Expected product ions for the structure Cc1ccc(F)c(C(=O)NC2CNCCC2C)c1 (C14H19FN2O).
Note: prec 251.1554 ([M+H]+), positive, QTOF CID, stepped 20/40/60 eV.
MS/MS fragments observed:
M/Z: 69.0703 70.0654 83.0293 98.0971 109.0455 137.0407 154.0669 234.1292 251.1559
height: 5 3 12 88 27 49 2 19 100
label: [C5H9+] [C4H8N+] - [C6H12N+] [C7H6F+] [C8H6FO+] [C8H9FNO+] [C14H17FNO+] [C14H20FN2O+]
Ion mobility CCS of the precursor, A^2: 158.5
